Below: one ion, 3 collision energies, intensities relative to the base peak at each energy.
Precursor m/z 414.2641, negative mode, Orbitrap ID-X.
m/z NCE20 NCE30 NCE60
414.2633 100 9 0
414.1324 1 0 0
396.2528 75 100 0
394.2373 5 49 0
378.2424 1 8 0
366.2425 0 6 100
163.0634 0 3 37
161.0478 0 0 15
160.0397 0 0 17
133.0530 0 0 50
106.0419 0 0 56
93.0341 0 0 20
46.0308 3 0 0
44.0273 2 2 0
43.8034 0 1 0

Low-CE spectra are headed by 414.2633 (C25H36NO4-); high-CE spectra are headed by 366.2425 (C24H32NO2-).
1. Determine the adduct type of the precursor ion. [M-H]-
2. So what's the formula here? C25H37NO4
3. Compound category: Benzyl alcohols
4. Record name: salmeterol
5. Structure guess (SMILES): OCc1cc(C(O)CNCCCCCCOCCCCc2ccccc2)ccc1O
